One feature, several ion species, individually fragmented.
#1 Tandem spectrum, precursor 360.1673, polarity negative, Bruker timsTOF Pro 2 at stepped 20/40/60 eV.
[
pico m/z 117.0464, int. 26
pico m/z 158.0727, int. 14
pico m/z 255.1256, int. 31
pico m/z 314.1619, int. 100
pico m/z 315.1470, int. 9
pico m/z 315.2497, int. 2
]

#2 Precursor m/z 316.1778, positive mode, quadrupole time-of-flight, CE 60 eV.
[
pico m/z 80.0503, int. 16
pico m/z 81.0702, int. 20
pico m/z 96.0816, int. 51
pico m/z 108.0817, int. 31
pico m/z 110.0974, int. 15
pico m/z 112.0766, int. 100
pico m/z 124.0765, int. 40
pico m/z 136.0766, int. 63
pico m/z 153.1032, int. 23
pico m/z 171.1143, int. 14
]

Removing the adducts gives 315.1691 from 360.1673 as [M+HCOO]-, 315.1705 from 316.1778 as [M+H]+.
FORMULA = C16H21N5O2
FRAGMENTS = from the [M+HCOO]- precursor, 314.1619 C16H20N5O2-, 255.1256 C14H15N4O-, 158.0727 C9H8N3-
SMILES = NC(=O)CC1(O)CCCN(Cc2nncn2-c2ccccc2)C1
